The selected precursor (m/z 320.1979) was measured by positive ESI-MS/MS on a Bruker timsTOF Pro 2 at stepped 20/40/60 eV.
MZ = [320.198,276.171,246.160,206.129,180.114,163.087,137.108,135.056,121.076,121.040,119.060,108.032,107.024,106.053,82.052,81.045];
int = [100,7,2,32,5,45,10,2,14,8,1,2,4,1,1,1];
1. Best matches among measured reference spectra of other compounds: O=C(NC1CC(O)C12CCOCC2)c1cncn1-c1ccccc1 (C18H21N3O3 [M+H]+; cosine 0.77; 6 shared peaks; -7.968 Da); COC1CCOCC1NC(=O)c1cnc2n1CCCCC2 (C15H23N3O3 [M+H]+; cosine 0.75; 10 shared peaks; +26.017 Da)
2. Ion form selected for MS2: [M+H]+
3. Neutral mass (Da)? 319.1896
4. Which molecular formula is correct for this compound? C17H25N3O3
5. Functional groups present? amide; alcohol; imidazole
6. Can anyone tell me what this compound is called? N-[(1R,3R)-3-hydroxy-7-oxaspiro[3.5]nonan-1-yl]-5H,6H,7H,8H,9H-imidazo[1,2-a]azepine-3-carboxamide
7. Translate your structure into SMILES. O=C(NC1CC(O)C12CCOCC2)c1cnc2n1CCCCC2
